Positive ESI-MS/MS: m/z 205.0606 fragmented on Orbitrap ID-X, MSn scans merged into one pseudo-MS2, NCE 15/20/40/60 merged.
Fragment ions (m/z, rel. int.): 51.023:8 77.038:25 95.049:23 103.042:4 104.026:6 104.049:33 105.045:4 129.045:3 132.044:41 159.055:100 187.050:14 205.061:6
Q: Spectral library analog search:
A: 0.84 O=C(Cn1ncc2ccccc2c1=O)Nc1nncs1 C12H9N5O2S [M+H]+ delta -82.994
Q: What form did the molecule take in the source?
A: [M+H]+
Q: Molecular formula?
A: C10H8N2O3
Q: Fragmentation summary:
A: 187.050 C10H7N2O2+; 159.055 C9H7N2O+; 129.045 C8H5N2+; 77.038 C6H5+
Q: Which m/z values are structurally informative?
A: 77.038 = phenyl
Q: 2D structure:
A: O=C(O)Cn1ncc2ccccc2c1=O
